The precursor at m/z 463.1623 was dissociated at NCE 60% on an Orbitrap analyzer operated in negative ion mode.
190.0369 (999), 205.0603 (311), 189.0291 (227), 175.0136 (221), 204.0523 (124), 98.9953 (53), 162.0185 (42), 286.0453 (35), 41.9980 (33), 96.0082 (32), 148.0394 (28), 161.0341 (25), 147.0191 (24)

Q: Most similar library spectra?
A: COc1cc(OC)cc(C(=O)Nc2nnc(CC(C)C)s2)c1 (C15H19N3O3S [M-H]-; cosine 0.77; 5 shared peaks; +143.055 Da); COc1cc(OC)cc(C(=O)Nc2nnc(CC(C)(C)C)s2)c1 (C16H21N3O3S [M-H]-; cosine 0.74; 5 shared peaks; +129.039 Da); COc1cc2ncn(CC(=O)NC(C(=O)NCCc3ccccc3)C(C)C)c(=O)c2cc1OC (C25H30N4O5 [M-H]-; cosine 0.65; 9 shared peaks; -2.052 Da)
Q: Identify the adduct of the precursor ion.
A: [M-H]-
Q: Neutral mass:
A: 464.1696
Q: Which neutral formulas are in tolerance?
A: C24H24N4O6 (0.0 ppm), C24H32O5S2 (+1.0 ppm), C17H35ClFN2O5PS (+4.1 ppm); 134 CHNOPSFCl formulas within 5 ppm
Q: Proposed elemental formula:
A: C24H24N4O6
Q: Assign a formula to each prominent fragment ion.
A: 41.9980 CNO-
Q: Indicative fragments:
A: 41.9980 = cyanate
Q: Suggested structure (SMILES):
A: COC(=O)C(Cc1c[nH]c2ccccc12)NC(=O)Cn1cnc2cc(OC)c(OC)cc2c1=O
